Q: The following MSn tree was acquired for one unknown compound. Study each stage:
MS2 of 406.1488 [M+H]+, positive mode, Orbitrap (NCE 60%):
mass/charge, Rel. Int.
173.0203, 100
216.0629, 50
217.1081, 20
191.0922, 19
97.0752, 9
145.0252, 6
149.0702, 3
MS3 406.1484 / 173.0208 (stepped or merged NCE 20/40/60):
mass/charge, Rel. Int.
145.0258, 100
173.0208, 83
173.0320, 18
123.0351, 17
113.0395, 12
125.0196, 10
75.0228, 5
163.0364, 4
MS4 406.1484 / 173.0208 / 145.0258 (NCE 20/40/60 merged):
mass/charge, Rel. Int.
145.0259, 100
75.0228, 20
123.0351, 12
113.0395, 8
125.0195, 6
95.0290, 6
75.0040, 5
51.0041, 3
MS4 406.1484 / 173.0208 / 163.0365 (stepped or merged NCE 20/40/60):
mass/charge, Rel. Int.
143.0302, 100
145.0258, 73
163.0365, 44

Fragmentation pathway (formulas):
C19H19F3N5O2+, minus C11H15N5O gives C8H4F3O+, minus CO gives C7H4F3+
Composition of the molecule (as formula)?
C19H18F3N5O2
Suggested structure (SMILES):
Cc1cc(C)n(-c2ccc(=O)n(CCNC(=O)c3cccc(C(F)(F)F)c3)n2)n1
